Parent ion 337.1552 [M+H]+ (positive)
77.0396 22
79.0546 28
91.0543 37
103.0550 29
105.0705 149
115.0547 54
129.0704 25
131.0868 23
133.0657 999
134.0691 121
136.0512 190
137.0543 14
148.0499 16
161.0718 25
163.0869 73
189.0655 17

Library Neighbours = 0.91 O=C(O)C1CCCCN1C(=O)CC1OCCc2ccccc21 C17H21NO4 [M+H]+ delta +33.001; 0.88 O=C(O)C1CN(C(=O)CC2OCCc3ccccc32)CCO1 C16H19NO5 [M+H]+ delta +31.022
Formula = C20H20N2O3
Fragments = 163.0869 C9H11N2O+; 133.0657 C9H9O+; 105.0705 C8H9+
Smiles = O=C(CC1OCCc2ccccc21)Nc1ccc2c(c1)CCC(=O)N2
Instrument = Bruker timsTOF Pro 2
Collision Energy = 40 eV
Ccs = 185.2
